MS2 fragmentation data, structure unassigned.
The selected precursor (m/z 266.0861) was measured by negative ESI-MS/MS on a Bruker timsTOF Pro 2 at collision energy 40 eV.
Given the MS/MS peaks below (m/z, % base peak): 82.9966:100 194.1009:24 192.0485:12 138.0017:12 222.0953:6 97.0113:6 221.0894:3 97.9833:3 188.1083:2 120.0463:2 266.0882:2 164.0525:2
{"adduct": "[M-H]-", "formula": "C13H17NO3S", "smiles": "O=C(O)CCC1CCCN(C(=O)c2ccsc2)C1"}
